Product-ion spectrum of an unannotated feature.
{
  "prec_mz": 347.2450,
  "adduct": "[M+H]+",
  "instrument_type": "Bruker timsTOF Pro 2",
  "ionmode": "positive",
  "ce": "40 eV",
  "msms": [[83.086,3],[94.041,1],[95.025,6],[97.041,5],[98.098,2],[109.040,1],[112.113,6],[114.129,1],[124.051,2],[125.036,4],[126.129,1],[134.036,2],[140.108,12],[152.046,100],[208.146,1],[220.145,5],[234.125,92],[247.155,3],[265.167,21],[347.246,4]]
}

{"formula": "C19H30N4O2", "smiles": "CC1CCN(C(=O)c2cnn(CC(=O)NC3CCCCC3)c2)C(C)C1"}
